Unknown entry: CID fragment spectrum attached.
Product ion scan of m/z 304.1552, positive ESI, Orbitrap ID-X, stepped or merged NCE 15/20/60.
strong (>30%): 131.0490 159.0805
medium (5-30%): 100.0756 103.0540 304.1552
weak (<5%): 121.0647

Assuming [M+H]+, what neutral mass results? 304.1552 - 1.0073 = 303.1479 Da.
Formula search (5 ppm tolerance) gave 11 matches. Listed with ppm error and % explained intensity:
C10H21N7O2S +0.6 ppm, 10%
C8H23FN5O4P +2.5 ppm, 94%
C17H21NO4 +2.9 ppm, 100%
C15H23F2NOS +3.6 ppm, 10%
Assigned: C17H21NO4; ppm error +2.9; rings + double bonds 8.
Consistent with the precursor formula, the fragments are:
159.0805 C11H11O+, loss of C6H11NO3
131.0490 C9H7O+, loss of C8H15NO3
103.0540 C8H7+, loss of C9H15NO4
100.0756 C5H10NO+, loss of C12H12O3
Substructure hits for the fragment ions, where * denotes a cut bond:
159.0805 *C(=O)c1ccc(C2CCC2)cc1
100.0756 *NC1(*)CCOCC1
Annotation: O=C(NC1(C(=O)O)CCOCC1)c1ccc(C2CCC2)cc1, C17H21NO4
